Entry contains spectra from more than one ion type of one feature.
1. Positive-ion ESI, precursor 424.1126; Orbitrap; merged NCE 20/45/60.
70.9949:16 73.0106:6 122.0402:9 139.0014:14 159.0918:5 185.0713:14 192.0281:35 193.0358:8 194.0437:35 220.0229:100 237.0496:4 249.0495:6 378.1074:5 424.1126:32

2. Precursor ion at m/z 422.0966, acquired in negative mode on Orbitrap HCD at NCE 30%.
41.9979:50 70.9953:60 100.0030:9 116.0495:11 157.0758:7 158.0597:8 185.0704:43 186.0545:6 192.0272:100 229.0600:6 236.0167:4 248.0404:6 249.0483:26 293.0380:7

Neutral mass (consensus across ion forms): 423.1053 from 424.1126 as [M+H]+, 423.1039 from 422.0966 as [M-H]-
Formula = C22H18FN3O3S
Fragments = from the [M-H]- precursor, 192.0272 C10H7FNS-; 185.0704 C11H9N2O-; 116.0495 C8H6N-; 100.0030 C3H2NO3-; 41.9979 CNO-
Smiles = Cc1nc(-c2ccccc2F)sc1C(=O)NC(Cc1c[nH]c2ccccc12)C(=O)O
